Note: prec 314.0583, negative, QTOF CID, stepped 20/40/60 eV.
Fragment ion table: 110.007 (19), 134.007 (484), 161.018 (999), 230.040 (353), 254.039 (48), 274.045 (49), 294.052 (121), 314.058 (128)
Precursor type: [M-H]-
neutral_monoisotopic_mass: 315.0653
Calculated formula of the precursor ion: C13H11F3N3OS-
What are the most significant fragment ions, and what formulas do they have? 294.052 C13H10F2N3OS-; 274.045 C13H9FN3OS-; 254.039 C13H8N3OS-; 230.040 C11H8N3OS-; 161.018 C8H5N2S-
Ion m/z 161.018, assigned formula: C8H5N2S-
Neutral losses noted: FH (hydrogen fluoride) to 294.052
Composition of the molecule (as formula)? C13H12F3N3OS
Calc. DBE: 8
Name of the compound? 3,3,3-trifluoro-N-{1-[4-(pyridin-4-yl)-1,3-thiazol-2-yl]ethyl}propanamide
Assigned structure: CC(NC(=O)CC(F)(F)F)c1nc(-c2ccncc2)cs1
